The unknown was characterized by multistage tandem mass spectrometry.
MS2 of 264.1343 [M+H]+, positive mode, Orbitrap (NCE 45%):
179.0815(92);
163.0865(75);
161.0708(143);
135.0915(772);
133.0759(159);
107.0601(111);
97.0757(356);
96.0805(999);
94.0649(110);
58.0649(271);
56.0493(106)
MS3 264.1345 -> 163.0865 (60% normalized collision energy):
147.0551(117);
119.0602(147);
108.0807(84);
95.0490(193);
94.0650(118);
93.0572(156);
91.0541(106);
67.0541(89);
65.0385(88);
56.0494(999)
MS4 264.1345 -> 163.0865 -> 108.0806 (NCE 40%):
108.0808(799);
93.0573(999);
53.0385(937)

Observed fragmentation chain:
C13H18N3O3+ -(C4H7NO2)-> C9H11N2O+ -(C2HNO)-> C7H10N+
Formula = C13H17N3O3
Smiles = Cc1c(C2C(C(=O)O)CC(=O)N2C2CC2)cnn1C
